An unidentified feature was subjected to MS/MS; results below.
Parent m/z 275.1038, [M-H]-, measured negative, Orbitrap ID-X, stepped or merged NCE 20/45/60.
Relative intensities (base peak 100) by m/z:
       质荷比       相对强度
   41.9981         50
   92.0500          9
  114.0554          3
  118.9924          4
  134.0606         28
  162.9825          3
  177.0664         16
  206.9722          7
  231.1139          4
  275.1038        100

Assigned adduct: [M-H]-. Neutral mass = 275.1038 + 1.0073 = 276.1111 Da.
Mass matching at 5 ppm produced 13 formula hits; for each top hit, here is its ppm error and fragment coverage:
C14H16N2O4 +0.3 ppm, 89%
C11H17FN2O5 -3.9 ppm, 76%
C8H17N6O3P +4.0 ppm, 89%
Candidate C14H16N2O4 preferred (+0.3 ppm, RDBE 8); candidates such as C8H17N6O3P achieve the same coverage only with more heteroatom kinds.
Sub-formulas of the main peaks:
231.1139 C13H15N2O2-, loss of carbon dioxide (CO2)
177.0664 C9H9N2O2-, loss of C5H6O2
134.0606 C8H8NO-, loss of C6H7NO3
92.0500 C6H6N-, loss of C8H9NO4
41.9981 CNO-, loss of C13H15NO3; cyanate
Observed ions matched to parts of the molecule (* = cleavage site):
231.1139 *C1(CNC(=O)c2ccc(NC(C)=O)cc2)CC1
177.0664 *NC(=O)c1ccc(NC(C)=O)cc1
134.0606 *c1ccc(NC(C)=O)cc1
92.0500 *Nc1ccc(*)cc1
The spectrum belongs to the C14H16N2O4 compound N(C(C)=O)c1ccc(C(=O)NCC2(C(=O)O)CC2)cc1.
